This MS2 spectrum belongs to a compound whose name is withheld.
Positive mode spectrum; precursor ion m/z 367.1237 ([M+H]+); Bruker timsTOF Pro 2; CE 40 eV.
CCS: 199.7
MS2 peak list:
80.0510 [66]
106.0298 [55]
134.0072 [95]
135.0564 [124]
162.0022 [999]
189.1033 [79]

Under [M+H]+, neutral M equals 367.1237 - 1.0073 = 366.1164 Da.
The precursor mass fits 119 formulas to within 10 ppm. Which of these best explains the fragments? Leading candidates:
C12H18N10S2 +1.9 ppm, 100%
C15H18N4O7 -3.1 ppm, 100%
C19H18N4O2S +3.8 ppm, 100%
Equally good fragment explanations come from C19H18N4O2S and C12H18N10S2. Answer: C19H18N4O2S, with +3.8 ppm error and RDBE 13.
Peak-by-peak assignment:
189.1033 C11H13N2O+, loss of C8H6N2OS
162.0022 C8H4NOS+, loss of C11H15N3O
135.0564 C7H7N2O+, loss of C12H12N2OS
134.0072 C7H4NS+, loss of C12H15N3O2
80.0510 C5H6N+, loss of C14H13N3O2S
Substructures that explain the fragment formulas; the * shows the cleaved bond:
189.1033 *C1CCN(C(=O)c2ccncc2)CC1
162.0022 *C(=O)c1ccc2ncsc2c1
134.0072 *c1ccc2ncsc2c1
80.0510 *c1ccncc1
Here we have N-[1-(pyridine-4-carbonyl)piperidin-4-yl]-1,3-benzothiazole-6-carboxamide, C19H18N4O2S, whose SMILES is O=C(NC1CCN(C(=O)c2ccncc2)CC1)c1ccc2ncsc2c1.
